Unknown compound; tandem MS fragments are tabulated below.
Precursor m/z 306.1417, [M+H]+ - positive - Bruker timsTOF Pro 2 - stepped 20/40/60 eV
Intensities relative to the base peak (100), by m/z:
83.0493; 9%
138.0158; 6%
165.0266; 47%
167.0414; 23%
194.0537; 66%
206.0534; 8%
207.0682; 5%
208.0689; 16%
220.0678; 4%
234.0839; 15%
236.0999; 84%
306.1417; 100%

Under [M+H]+, neutral M equals 306.1417 - 1.0073 = 305.1344 Da.
Taking C16H17F2N3O from the 25 candidates at 10 ppm (+1.5 ppm error, RDBE 9).
Going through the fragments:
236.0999 C12H12F2N3+, loss of C4H6O
234.0839 C12H10F2N3+, loss of C4H8O
220.0678 C11H8F2N3+, loss of C5H10O
208.0689 C10H8F2N3+, loss of C6H10O
206.0534 C10H6F2N3+, loss of C6H12O
194.0537 C9H6F2N3+, loss of C7H12O
167.0414 C8H5F2N2+, loss of C8H13NO
165.0266 C8H3F2N2+, loss of C8H15NO
83.0493 C5H7O+, loss of C11H11F2N3
Which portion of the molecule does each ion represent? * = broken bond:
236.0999 *CN(c1cnc2cc(F)c(F)cc2n1)C1CC1
234.0839 *CN(c1cnc2cc(F)c(F)cc2n1)C1CC1
220.0678 *N(c1cnc2cc(F)c(F)cc2n1)C1CC1
194.0537 *CN(*)c1cnc2cc(F)c(F)cc2n1
The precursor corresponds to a C16H17F2N3O species with structure Fc1cc2ncc(N(CC3CCOC3)C3CC3)nc2cc1F.
